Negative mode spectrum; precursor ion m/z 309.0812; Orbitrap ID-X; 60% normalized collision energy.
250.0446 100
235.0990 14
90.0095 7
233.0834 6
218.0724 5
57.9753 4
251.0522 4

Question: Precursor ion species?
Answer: [M-H]-
Question: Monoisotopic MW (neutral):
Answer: 310.0888
Question: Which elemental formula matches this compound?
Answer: C16H14N4OS
Question: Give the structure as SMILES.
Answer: N#Cc1c(SCC(N)=O)nc2c(c1-c1cccnc1)CCC2
Question: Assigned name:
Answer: 2-{[3-cyano-4-(3-pyridinyl)-6,7-dihydro-5H-cyclopenta[b]pyridin-2-yl]sulfanyl}acetamide
